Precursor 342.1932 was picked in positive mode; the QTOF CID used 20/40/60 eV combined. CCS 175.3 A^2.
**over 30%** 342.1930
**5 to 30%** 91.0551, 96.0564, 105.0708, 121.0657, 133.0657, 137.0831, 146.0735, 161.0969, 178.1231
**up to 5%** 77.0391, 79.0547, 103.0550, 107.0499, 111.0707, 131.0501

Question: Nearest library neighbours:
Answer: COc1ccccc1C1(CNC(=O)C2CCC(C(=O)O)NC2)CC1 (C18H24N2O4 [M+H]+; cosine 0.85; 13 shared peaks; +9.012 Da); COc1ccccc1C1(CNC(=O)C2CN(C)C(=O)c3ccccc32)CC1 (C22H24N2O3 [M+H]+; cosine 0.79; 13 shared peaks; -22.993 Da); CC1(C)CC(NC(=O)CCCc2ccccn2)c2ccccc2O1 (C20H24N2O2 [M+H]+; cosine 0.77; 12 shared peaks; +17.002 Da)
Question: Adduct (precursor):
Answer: [M+H]+
Question: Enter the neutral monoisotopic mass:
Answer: 341.1852
Question: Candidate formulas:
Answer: C12H29Cl2N7 (-0.7 ppm), C18H23N5O2 (+2.2 ppm), C10H27N7O4S (+4.1 ppm), C13H29FN3O4P (-6.0 ppm), C16H22F3N5 (+9.4 ppm); 32 CHNOPSFCl formulas within 10 ppm
Question: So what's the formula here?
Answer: C18H23N5O2
Question: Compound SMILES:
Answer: COc1ccccc1C1(CNC(=O)C2Cn3c(C)nnc3CN2)CC1
